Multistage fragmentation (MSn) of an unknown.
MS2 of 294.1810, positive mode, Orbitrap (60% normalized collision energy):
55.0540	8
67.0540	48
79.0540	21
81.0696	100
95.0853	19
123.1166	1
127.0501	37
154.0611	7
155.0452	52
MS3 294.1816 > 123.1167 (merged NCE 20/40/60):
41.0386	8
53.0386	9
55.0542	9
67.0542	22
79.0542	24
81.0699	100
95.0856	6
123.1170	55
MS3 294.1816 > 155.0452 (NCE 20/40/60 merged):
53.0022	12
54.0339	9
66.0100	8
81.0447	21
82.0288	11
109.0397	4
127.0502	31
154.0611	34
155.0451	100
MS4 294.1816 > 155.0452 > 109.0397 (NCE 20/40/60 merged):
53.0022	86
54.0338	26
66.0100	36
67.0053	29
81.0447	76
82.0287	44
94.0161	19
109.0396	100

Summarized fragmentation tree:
C15H24N3O3+ -(C6H9N3O3)-> C9H15+
Q: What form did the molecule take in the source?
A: [M+H]+
Q: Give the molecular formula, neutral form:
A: C15H23N3O3
Q: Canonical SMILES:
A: COc1ccc(C(=O)NC(CCO)C2CCCCC2)nn1
